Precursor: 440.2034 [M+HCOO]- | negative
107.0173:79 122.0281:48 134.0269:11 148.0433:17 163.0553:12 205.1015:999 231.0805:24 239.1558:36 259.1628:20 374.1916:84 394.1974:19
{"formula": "C17H31F2N3O3S", "fragments": "374.1916 C17H29FN3O3S-; 205.1015 C8H17N2O2S-; 122.0281 C3H8NO2S-; 107.0173 C3H7O2S-", "smiles": "CCCS(=O)(=O)N1CCC(NC(=O)NC(C)C2CCC(F)(F)CC2)CC1", "instrument": "Bruker timsTOF Pro 2", "collision_energy": "40 eV", "ccs": "203.3"}
